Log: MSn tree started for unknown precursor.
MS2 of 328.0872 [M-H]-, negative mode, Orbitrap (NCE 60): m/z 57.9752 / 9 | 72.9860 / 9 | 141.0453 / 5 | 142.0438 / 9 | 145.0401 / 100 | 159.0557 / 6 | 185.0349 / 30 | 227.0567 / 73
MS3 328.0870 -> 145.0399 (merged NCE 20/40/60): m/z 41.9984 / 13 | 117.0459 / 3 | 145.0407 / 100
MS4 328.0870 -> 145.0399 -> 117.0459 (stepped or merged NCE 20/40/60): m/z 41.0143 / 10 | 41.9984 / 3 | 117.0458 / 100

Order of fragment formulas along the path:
C15H14N5O2S- -(C7H9N3OS)-> C8H5N2O- -(CO)-> C7H5N2-
Q: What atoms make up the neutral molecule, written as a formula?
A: C15H15N5O2S
Q: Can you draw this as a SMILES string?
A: CCCc1nnc(NC(=O)Cn2cnc3ccccc3c2=O)s1
